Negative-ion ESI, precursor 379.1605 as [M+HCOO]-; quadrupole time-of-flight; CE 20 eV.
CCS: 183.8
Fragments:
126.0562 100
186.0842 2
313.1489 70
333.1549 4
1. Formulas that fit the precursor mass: C14H21F3N4O2 (+1.9 ppm), C19H24ClFN2 (+3.3 ppm), C19H26O3S (+6.1 ppm); 38 CHNOPSFCl formulas within 10 ppm
2. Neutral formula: C14H21F3N4O2
3. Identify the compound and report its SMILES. Cc1nn(C)c(C)c1C(NC(=O)NCC1(CO)CC1)C(F)(F)F
4. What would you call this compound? 3-{[1-(hydroxymethyl)cyclopropyl]methyl}-1-[2,2,2-trifluoro-1-(1,3,5-trimethyl-1H-pyrazol-4-yl)ethyl]urea
